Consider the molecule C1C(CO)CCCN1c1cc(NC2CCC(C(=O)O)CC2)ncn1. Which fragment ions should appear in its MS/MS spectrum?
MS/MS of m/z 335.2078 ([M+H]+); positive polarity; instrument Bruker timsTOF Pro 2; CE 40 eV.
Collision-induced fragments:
335.2088 / 381 C17H27N4O3+
317.1981 / 86 C17H25N4O2+
209.1403 / 1000 C10H17N4O+
191.1296 / 35 C10H15N4+
137.0829 / 31 C6H9N4+
81.0698 / 92 C6H9+
